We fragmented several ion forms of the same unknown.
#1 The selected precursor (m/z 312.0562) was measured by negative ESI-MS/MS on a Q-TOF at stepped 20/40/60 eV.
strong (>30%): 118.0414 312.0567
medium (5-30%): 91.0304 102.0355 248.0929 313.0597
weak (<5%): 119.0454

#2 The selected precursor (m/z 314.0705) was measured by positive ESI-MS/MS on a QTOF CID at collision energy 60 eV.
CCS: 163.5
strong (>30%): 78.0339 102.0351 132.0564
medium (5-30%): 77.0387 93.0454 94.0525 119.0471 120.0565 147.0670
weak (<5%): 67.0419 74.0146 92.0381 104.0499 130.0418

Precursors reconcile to 313.0635 from 312.0562 as [M-H]-, 313.0632 from 314.0705 as [M+H]+.
Formula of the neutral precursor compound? C14H11N5O2S
Major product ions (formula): from the [M+H]+ precursor, 147.0670 C7H7N4+; 132.0564 C7H6N3+; 120.0565 C6H6N3+; 102.0351 C7H4N+; 77.0387 C6H5+
Structure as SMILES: c1(S(=O)(=O)NCc2nnc3ccccn23)ccccc1C#N
What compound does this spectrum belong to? 2-cyano-N-({[1,2,4]triazolo[4,3-a]pyridin-3-yl}methyl)benzene-1-sulfonamide
